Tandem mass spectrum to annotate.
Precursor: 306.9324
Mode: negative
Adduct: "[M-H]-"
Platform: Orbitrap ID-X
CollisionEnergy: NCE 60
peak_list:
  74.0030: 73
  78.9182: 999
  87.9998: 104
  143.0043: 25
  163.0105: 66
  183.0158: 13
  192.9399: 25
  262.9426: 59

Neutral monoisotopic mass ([M-H]-): 306.9324 + 1.0073 = 307.9397 Da
Allowing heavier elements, C9H4BrF3N2O2 fits at -3.7 ppm (RDBE 7).
Proposed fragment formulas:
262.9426 C8H3BrF3N2-, loss of carbon dioxide (CO2)
163.0105 C8HF2N2-, loss of CH2BrFO2
78.9182 Br-, loss of C9H3F3N2O2; bromide
It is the C9H4BrF3N2O2 compound drawn as O=C(O)c1cn2cc(Br)cc(C(F)(F)F)c2n1.
